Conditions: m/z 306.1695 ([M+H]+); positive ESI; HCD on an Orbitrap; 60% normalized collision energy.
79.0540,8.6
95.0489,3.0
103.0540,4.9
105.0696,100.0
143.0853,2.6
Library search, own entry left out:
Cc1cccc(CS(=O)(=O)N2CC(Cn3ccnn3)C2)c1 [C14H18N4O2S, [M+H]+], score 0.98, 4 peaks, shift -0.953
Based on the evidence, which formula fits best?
C17H23NO4
Interpreted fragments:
105.0696 C8H9+; 103.0540 C8H7+; 79.0540 C6H7+
2D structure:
CCCN(Cc1ccc(C)cc1)C(=O)C1CCC(C(=O)O)O1
